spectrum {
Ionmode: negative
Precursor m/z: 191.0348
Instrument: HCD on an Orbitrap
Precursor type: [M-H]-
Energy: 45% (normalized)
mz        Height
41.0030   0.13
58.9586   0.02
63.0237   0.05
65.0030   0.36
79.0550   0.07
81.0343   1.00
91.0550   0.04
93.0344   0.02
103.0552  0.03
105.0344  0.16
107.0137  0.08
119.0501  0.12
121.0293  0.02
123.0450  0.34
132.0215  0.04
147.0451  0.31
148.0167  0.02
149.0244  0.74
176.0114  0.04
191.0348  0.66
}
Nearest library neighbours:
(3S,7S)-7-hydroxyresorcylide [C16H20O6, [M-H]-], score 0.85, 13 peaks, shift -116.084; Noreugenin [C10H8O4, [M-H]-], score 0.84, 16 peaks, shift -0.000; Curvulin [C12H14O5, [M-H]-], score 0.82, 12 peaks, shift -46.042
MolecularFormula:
C10H8O4
RDBE:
7
Predicted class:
Phenylpropanoids and polyketides / Isocoumarins and derivatives
Natural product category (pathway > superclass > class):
Shikimates and Phenylpropanoids / Coumarins / Isocoumarins
Proposed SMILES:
c1c(O)cc(O)c2c(=O)oc(C)cc12
Give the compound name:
3,4-Dehydro-6-hydroxymellein
Family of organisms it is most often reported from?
Ceratocystidaceae
